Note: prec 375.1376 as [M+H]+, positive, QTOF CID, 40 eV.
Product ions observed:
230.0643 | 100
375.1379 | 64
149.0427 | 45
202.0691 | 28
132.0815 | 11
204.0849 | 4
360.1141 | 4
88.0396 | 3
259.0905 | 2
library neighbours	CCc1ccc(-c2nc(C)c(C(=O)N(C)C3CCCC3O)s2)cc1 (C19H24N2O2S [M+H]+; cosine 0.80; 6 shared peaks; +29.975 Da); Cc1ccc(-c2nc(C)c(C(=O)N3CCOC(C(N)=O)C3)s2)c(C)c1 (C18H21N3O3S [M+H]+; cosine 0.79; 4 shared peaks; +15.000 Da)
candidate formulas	C19H22N2O4S (+0.8 ppm), C27H18O2 (-1.0 ppm), C19H20ClFN4O (-1.7 ppm), C16H23FN2O5S (-2.3 ppm); 114 CHNOPSFCl formulas within 10 ppm
formula	C19H22N2O4S
fragments	230.0643 C13H12NOS+; 204.0849 C12H14NS+; 202.0691 C12H12NS+
rdbe	10
smiles	C(C)c1ccc(-c2nc(C)c(C(=O)N3CCOC(CC(=O)O)C3)s2)cc1
